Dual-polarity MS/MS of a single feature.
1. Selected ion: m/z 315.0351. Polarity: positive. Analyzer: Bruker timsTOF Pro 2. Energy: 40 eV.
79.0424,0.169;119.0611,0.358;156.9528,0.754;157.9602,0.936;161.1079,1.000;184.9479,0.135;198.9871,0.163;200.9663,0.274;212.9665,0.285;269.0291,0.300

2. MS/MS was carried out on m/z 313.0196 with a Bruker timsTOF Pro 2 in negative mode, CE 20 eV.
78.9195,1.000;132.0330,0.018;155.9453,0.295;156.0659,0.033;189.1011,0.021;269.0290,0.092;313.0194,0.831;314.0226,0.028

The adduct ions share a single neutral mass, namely 314.0278 from 315.0351 as [M+H]+; 314.0269 from 313.0196 as [M-H]-.
{"formula": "C12H15BrN2O3", "fragments": "from the [M+H]+ precursor, 269.0291 C11H14BrN2O+; 212.9665 C7H6BrN2O+; 161.1079 C10H13N2+; 157.9602 C5H5BrN+; 156.9528 C5H4BrN+", "smiles": "CC(C)CC(NC(=O)c1ccncc1Br)C(=O)O"}
